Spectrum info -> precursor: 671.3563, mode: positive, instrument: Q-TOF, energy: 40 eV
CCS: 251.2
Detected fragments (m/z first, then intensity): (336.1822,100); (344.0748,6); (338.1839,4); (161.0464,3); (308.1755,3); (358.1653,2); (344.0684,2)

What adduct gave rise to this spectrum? [2M+H]+
Proposed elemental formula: C19H21N5O
Compound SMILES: C1CC(CCc2ccccc2)N(C(=O)c2cnc3c(c2)nnn3C)C1
